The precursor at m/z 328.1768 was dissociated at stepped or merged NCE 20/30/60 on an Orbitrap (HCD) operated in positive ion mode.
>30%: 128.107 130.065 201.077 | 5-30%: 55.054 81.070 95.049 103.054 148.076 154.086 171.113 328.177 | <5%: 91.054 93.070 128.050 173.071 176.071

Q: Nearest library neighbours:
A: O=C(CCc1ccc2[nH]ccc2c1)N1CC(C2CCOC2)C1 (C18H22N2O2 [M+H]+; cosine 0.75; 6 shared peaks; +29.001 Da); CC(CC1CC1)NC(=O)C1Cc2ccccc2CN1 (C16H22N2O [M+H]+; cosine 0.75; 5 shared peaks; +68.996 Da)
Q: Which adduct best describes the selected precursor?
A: [M+H]+
Q: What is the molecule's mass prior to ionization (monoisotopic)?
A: 327.1695
Q: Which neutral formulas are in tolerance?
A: C17H21N5O2 (0.0 ppm), C9H25N7O4S (+2.0 ppm), C11H27Cl2N7 (-3.0 ppm), C14H22FN5O3 (-3.5 ppm), C12H21F4N5O (+4.0 ppm); 14 CHNOPSFCl formulas within 5 ppm
Q: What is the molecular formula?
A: C17H21N5O2
Q: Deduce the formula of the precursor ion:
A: C17H22N5O2+
Q: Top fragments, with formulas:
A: 201.077 C10H9N4O+, 128.107 C7H14NO+, 55.054 C4H7+
Q: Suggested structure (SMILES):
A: O=C(NCc1cn(-c2ccccc2)nn1)N1CCC2(CCOC2)C1
